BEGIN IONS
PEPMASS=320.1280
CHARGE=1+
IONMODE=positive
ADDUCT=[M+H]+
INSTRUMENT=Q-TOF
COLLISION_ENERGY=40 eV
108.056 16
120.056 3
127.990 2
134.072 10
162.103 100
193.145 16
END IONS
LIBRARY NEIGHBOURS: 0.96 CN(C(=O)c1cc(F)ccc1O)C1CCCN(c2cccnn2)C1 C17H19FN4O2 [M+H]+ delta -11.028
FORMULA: C15H18ClN5O
FRAGMENTS: 193.145 C10H17N4+, 162.103 C9H12N3+, 134.072 C7H8N3+, 120.056 C6H6N3+, 108.056 C5H6N3+
SMILES: CN(C(=O)c1cc(Cl)c[nH]1)C1CCCN(c2cccnn2)C1
NAME: 4-chloro-N-methyl-N-[1-(pyridazin-3-yl)piperidin-3-yl]-1H-pyrrole-2-carboxamide
